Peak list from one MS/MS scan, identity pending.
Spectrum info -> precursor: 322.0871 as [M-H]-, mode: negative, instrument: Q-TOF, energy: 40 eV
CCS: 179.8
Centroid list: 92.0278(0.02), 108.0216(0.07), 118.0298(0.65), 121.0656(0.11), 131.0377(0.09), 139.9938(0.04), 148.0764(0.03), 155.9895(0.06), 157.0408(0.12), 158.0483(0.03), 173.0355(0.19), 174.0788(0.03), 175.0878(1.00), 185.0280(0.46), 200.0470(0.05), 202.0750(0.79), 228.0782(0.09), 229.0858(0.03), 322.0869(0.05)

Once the [M-H]- adduct is accounted for, M = 322.0871 + 1.0073 = 323.0944 Da.
Candidate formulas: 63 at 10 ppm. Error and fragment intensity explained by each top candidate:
C13H15FN5O2P -1.1 ppm, 100%
C14H17N3O4S +1.2 ppm, 100%
C14H15ClFN5O -1.7 ppm, 99%
C12H22NO5PS -3.9 ppm, 100%
Tie-break: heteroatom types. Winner C14H17N3O4S (+1.2 ppm, RDBE 8); runner-up C13H15FN5O2P needs more element kinds.
Product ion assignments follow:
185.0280 C8H9O3S-, loss of C6H7N3O
139.9938 C4H2N3OS-, loss of C10H14O3
121.0656 C8H9O-, loss of C6H7N3O3S
108.0216 C4H2N3O-, loss of C10H14O3S
Cleavage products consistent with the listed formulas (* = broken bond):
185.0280 *S(=O)(=O)c1ccc(OCC)cc1
121.0656 *c1ccc(OCC)cc1
108.0216 *Nc1cncn(*)c1=O
The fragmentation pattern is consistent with CCOc1ccc(S(=O)(=O)Nc2cncn(CC)c2=O)cc1, formula C14H17N3O4S.
